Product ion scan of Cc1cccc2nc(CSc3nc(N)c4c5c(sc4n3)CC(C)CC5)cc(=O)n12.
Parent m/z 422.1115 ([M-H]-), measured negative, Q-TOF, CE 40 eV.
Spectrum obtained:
422.1115 3 C21H20N5OS2- | 395.1004 9 C20H19N4OS2- | 388.1230 6 | 361.1133 7 | 360.1284 3 | 345.1177 3 | 288.0627 3 | 257.0506 6 | 230.0393 6 | 216.0604 100 C11H10N3S- | 205.0445 12 C10H9N2OS- | 190.0580 6 C10H10N2S- | 176.0542 3 | 174.0137 10 C8H4N3S- | 171.0559 2 C10H7N2O- | 164.0531 4 | 131.0603 3 C8H7N2-
CCS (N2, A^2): 208.7
